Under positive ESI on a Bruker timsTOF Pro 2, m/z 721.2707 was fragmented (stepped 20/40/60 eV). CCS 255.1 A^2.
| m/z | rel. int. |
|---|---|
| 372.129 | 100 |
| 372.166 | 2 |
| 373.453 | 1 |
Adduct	[2M+Na]+
Formula	C18H18F3N3O
Rdbe	10
